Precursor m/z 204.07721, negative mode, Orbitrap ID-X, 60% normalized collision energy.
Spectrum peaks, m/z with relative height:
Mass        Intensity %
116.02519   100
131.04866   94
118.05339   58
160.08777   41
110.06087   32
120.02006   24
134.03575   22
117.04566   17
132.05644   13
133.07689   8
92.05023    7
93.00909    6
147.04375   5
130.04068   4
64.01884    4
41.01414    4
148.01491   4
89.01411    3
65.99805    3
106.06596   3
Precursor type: [M-H]-. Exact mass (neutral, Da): 205.0851. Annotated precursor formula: C10H10N3O2-. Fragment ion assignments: 160.08777 C9H10N3-, 131.04866 C7H5N3-, 116.02519 C6H2N3-. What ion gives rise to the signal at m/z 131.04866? C7H5N3-. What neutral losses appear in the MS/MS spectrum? CO2 (carbon dioxide) to 160.08777, C4H8O2 (C4H8O2) to 116.02519. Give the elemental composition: C10H11N3O2. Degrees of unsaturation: 7. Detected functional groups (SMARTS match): carboxylic acid; pyridine; pyrazole. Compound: 1-ethyl-6-methyl-1H-pyrazolo[3,4-b]pyridine-4-carboxylic acid. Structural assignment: CCn1ncc2c(C(=O)O)cc(C)nc21.
